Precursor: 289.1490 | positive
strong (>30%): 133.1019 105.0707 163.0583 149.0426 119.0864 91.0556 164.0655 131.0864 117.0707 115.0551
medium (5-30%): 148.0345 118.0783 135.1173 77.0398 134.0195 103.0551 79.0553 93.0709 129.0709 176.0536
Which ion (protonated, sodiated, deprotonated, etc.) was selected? [M+H]+. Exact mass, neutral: 288.1409. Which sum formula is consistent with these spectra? C15H20N4S. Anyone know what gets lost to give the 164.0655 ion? C5H9N4. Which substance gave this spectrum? 1-cyclopropyl-5-{[(2,3,5,6-tetramethylphenyl)sulfanyl]methyl}-1H-1,2,3,4-tetrazole. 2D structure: Cc1cc(C)c(C)c(SCc2nnnn2C2CC2)c1C. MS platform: Bruker timsTOF Pro 2. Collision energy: 60 eV. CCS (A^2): 163.1.
